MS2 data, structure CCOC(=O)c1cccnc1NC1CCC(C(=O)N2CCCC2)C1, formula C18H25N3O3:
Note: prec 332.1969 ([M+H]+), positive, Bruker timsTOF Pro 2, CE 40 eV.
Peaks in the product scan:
productMz = { 98.060, 121.040, 166.123, 167.082, 187.051, 187.087, 215.082 };
relInt = { 22, 14, 11, 5, 6, 6, 100 };
ion = ["C5H8NO+", "C6H5N2O+", "C10H16NO+", "C8H11N2O2+", "", "C11H11N2O+", "C12H11N2O2+"]
CCS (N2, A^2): 182.3
